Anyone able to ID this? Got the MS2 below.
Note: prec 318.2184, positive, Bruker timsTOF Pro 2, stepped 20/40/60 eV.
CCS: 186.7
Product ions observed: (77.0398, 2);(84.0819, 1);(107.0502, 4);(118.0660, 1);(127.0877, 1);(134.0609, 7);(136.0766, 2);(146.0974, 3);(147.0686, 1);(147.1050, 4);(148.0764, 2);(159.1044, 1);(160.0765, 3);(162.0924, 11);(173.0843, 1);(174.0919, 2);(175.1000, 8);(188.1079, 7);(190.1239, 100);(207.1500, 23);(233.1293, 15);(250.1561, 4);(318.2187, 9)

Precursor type [M+H]+; M(neutral) = 318.2184 - 1.0073 = 317.2111 Da.
Of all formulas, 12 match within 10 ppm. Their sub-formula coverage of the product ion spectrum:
C18H27N3O2 +2.5 ppm, 99%
C8H25F2N9O2 +3.8 ppm, 25%
C13H28ClN7 +5.2 ppm, 92%
C11H24FN9O +7.4 ppm, 76%
Since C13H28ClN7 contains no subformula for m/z 127.0877, and C18H27N3O2 yields C6H11N2O+, the latter is preferred.
best_formula=C18H27N3O2 ppm_error=+2.5 rdbe=7
Annotated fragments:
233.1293 C13H17N2O2+, loss of C5H11N
207.1500 C12H19N2O+, loss of C6H9NO
190.1239 C12H16NO+, loss of C6H12N2O
188.1079 C12H14NO+, loss of C6H14N2O
175.1000 C11H13NO+, loss of C7H15N2O
162.0924 C10H12NO+, loss of C8H16N2O
134.0609 C8H8NO+, loss of C10H20N2O
We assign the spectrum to 1-[1-(3-methoxyphenyl)piperidin-3-yl]-3-(2-methylbut-3-en-2-yl)urea, formula C18H27N3O2, SMILES C=CC(C)(C)NC(=O)NC1CCCN(c2cccc(OC)c2)C1.
